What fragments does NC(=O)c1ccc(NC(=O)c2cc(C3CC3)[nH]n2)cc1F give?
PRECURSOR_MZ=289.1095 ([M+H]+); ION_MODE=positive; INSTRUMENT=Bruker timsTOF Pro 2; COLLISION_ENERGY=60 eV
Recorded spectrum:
m/z              intensità [%]
77.0387          100
79.0179          2
79.0548          4
80.0495          10
83.0288          18
90.0339          6
95.0295          2
108.0246         10
110.0404         18
112.0564         3
135.0556         55
138.0354         27
139.0193         10
164.0151         17
